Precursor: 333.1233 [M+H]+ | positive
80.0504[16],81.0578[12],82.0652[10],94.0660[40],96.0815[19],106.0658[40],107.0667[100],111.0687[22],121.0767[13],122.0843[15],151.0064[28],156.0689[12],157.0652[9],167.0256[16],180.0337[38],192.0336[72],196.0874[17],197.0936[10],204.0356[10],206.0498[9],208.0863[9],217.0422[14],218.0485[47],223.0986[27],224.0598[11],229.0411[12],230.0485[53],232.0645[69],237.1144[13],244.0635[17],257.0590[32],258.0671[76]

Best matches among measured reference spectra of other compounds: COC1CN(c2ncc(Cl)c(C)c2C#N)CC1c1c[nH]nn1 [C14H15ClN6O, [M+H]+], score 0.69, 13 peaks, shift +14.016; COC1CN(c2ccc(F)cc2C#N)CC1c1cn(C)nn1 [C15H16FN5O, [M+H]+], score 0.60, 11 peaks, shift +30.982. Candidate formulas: C15H17ClN6O (+2.4 ppm), C14H21ClN2O5 (+6.4 ppm), C11H21N6O2PS (-7.3 ppm), C10H19F3N4O3S (+9.1 ppm); 76 CHNOPSFCl formulas within 10 ppm. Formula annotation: C15H17ClN6O. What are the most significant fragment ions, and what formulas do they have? 232.0645 C12H11ClN3+; 230.0485 C12H9ClN3+; 218.0485 C11H9ClN3+; 192.0336 C9H7ClN3+; 180.0337 C8H7ClN3+. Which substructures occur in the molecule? methoxy; nitrile; pyridine; pyrrolidine; aryl chloride. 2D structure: COC1CN(c2nc(C)c(C#N)cc2Cl)CC1c1cn(C)nn1. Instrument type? Bruker timsTOF Pro 2. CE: 40 eV. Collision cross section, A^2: 174.6.
